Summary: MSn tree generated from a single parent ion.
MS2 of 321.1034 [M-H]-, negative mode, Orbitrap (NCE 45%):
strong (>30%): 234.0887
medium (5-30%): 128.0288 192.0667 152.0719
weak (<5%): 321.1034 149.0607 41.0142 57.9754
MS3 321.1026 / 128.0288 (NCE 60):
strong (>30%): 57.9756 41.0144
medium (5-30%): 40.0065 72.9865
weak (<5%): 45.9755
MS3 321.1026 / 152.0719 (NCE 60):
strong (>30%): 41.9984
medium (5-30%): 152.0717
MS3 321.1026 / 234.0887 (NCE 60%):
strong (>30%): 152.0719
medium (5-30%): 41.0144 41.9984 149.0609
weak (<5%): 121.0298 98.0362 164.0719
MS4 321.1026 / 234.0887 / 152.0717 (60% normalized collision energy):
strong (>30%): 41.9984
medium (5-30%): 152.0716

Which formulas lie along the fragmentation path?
C14H17N4O3S-, minus C10H11NO3 gives C4H6N3S-
C14H17N4O3S-, minus C6H7N3OS gives C8H10NO2-
{"formula": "C14H18N4O3S", "smiles": "CCc1nnc(NC(=O)CN2C(=O)C3CCCCC3C2=O)s1", "name": "2-(1,3-dioxo-octahydro-1H-isoindol-2-yl)-N-(5-ethyl-1,3,4-thiadiazol-2-yl)acetamide"}
